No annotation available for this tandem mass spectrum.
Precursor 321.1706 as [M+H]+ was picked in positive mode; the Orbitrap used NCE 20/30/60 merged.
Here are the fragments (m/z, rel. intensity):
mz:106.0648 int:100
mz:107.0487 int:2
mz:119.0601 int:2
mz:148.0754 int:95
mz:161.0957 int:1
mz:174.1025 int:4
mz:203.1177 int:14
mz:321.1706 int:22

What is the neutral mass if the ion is [M+H]+? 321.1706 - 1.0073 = 320.1633 Da.
At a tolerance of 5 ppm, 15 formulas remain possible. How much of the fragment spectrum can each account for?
C9H18F2N10O 0.0 ppm, 100%
C19H20N4O -1.2 ppm, 100%
C11H22ClFN8 -2.1 ppm, 96%
C12H17FN10 +3.6 ppm, 49%
C16H21FN4O2 -4.8 ppm, 100%
Rather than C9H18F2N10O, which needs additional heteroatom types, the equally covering C19H20N4O is selected (-1.2 ppm, RDBE 12).
Fragment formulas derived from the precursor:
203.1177 C12H15N2O+, loss of C7H6N2
174.1025 C10H12N3+, loss of C9H9NO
148.0754 C9H10NO+, loss of C10H11N3
106.0648 C7H8N+, loss of C12H13N3O
Fragment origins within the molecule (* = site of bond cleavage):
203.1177 *C1CN(Cc2ccc(NC(C)=O)cc2)C1
174.1025 *N1CC(n2cnc3ccccc32)C1
148.0754 *Cc1ccc(NC(C)=O)cc1
106.0648 *Cc1ccc(N*)cc1
Formula C19H20N4O - structure CC(=O)Nc1ccc(CN2CC(n3cnc4ccccc43)C2)cc1.
Isomers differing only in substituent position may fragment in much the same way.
